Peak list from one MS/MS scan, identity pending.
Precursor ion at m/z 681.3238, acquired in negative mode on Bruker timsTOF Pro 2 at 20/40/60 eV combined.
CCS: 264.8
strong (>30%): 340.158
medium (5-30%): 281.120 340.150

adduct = [2M-H]-
formula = C18H20FN5O
smiles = COC1CC(c2nc(C3CC3)n[nH]2)N(Cc2ccc(F)cc2C#N)C1
